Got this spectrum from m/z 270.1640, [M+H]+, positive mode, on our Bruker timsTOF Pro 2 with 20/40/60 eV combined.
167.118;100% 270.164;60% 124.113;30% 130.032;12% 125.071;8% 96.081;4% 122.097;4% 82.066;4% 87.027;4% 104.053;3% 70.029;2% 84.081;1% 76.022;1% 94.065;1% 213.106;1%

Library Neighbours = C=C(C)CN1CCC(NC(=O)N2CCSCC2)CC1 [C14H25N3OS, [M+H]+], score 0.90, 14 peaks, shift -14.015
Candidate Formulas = C13H23N3OS (+2.0 ppm), C11H25FNO3P (+4.1 ppm), C10H21F2N3O3 (+6.0 ppm); 11 CHNOPSFCl formulas within 10 ppm
Formula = C13H23N3OS
Groups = tertiary amine, urea, thioether, piperidine
Smiles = C=CCN1CCC(NC(=O)N2CCSCC2)CC1
